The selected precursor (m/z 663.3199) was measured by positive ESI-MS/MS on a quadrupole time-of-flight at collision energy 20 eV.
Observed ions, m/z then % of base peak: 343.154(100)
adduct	[2M+Na]+
formula	C16H21FN4O2
precursor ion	C32H42F2N8NaO4+
fragments	343.154 C16H21FN4NaO2+
